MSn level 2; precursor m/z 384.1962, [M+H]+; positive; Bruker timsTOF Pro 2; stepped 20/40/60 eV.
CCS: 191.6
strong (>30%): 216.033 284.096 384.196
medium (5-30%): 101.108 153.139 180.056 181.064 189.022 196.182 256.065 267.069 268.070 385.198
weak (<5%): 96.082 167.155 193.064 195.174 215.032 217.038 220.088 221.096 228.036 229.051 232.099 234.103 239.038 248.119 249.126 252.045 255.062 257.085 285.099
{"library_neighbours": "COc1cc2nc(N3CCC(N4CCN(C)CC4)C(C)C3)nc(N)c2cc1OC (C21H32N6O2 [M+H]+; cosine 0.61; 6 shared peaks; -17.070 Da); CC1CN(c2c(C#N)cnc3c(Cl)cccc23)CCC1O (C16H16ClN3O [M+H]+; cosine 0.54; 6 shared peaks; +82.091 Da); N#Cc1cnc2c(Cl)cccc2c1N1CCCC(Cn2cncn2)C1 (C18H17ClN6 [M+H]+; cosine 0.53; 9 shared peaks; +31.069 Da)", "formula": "C21H26ClN5", "fragments": "284.096 C16H15ClN3+; 267.069 C16H12ClN2+; 216.033 C11H7ClN3+; 189.022 C10H6ClN2+; 181.064 C11H7N3+", "smiles": "CC1CN(c2c(C#N)cnc3c(Cl)cccc23)CCC1N1CCN(C)CC1"}
